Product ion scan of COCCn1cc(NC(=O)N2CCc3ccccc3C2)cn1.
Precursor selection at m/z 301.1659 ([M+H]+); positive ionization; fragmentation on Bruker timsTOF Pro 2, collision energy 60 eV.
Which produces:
m/z,相対強度
81.0454,64.4
91.0548,22.4
105.0700,39.6
108.0559,19.2
109.0405,56.6
110.0355,24.5
115.0548,100.0
116.0502,34.1
117.0700,24.1
136.0508,51.5
140.0501,21.7
142.0654,84.7
